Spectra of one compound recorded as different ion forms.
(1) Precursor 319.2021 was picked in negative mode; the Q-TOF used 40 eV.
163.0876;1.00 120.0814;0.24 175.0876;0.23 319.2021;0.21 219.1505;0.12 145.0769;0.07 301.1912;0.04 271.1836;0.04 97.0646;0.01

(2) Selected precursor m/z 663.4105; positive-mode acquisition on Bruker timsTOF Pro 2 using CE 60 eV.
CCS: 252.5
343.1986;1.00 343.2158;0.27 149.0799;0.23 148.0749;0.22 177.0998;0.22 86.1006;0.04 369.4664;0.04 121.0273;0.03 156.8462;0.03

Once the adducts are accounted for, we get 320.2094 from 319.2021 as [M-H]-, 320.2106 from 663.4105 as [2M+Na]+.
1. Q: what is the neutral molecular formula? C18H28N2O3
2. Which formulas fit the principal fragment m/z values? from the [2M+Na]+ precursor, 343.1986 C18H28N2NaO3+; 148.0749 C9H10NO+
3. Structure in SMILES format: CC(C)(CNC(=O)c1cc2c([nH]1)CCCC2)C1(O)CCOCC1
